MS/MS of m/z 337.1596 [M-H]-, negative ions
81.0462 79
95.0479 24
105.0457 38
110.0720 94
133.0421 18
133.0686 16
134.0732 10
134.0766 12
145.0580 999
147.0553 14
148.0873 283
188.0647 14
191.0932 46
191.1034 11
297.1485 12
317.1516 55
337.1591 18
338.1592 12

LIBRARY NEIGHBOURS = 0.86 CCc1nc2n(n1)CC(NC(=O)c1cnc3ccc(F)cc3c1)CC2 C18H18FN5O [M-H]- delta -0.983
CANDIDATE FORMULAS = C15H20F2N6O (+0.6 ppm), C15H28FO5P (+3.1 ppm), C17H29ClF2S (+6.6 ppm), C9H23ClN10O2 (-7.5 ppm), C14H30N2O3S2 (-8.6 ppm); 43 CHNOPSFCl formulas within 10 ppm
FORMULA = C15H20F2N6O
SMILES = CCc1nc2n(n1)CC(NC(=O)c1cn(CC(F)F)nc1C)CC2
INSTRUMENT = Bruker timsTOF Pro 2
COLLISION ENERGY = 40 eV
CCS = 187.6
